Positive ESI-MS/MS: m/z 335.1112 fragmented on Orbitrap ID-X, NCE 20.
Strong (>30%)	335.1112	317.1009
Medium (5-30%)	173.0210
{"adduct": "[M+H]+", "neutral_mass": "334.1041", "precursor_ion": "C16H14F3N4O+", "fragments": "317.1009 C16H12F3N4+; 173.0210 C8H4F3O+", "neutral_losses": "H2O (water) to 317.1009", "formula": "C16H13F3N4O", "rdbe": "11", "smiles": "c1(C(F)(F)F)ccc(C(=O)Nc2cccn3nc(CC)nc23)cc1", "name": "N-{2-ETHYL-[1,2,4]TRIAZOLO[1,5-A]PYRIDIN-8-YL}-4-(TRIFLUOROMETHYL)BENZAMIDE"}
